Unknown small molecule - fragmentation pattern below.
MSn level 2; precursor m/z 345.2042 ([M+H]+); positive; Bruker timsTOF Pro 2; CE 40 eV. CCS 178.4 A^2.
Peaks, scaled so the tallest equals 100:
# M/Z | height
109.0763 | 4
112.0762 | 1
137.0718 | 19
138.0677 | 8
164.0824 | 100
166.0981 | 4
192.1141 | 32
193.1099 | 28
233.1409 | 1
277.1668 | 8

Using [M+H]+, the arithmetic 345.2042 - 1.0073 gives 344.1969 Da for M.
Taking C17H24N6O2 from the 38 candidates at 10 ppm (+2.5 ppm error, RDBE 9).
Peak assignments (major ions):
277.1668 C14H21N4O2+, loss of C3H4N2
193.1099 C9H13N4O+, loss of C8H12N2O
192.1141 C10H14N3O+, loss of C7H11N3O
166.0981 C8H12N3O+, loss of C9H13N3O
164.0824 C8H10N3O+, loss of C9H15N3O
138.0677 C6H8N3O+, loss of C11H17N3O
137.0718 C7H9N2O+, loss of C10H16N4O
109.0763 C6H9N2+, loss of C11H16N4O2
The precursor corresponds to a C17H24N6O2 species with structure CCOc1ccnc(N2CCN(C(=O)CCCn3cccn3)CC2)n1.
